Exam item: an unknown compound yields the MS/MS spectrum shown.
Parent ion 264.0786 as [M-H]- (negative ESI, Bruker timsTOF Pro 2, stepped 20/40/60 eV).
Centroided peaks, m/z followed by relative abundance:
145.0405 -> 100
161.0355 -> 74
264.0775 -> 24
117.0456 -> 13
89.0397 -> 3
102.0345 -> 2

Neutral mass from [M-H]-: 264.0786 + 1.0073 = 265.0859 Da.
Only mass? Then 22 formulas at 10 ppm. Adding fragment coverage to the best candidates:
C12H12FN3O3 -1.5 ppm, 100%
C15H11N3O2 +2.8 ppm, 100%
C12H15N3O2S -9.9 ppm, 100%
Coverage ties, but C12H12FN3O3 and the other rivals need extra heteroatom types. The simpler C15H11N3O2 is right (+2.8 ppm; RDBE 12).
Key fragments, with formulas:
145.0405 C8H5N2O-, loss of C7H5NO
117.0456 C7H5N2-, loss of C8H5NO2
Proposed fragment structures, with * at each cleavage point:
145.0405 *c1nonc1-c1ccccc1
Confirmed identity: N-(4-phenyl-1,2,5-oxadiazol-3-yl)benzamide, C15H11N3O2, O=C(Nc1nonc1-c1ccccc1)c1ccccc1
A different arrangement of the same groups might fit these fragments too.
